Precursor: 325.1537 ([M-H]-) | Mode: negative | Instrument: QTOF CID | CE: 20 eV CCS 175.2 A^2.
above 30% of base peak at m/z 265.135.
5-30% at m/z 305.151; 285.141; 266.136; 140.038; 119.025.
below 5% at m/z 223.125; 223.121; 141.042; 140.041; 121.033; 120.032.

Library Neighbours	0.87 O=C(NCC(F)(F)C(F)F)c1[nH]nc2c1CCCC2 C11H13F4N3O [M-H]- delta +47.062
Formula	C17H21F3N2O
Smiles	Cc1ccccc1C1(CNC(=O)C2CNCC2C(F)(F)F)CC1
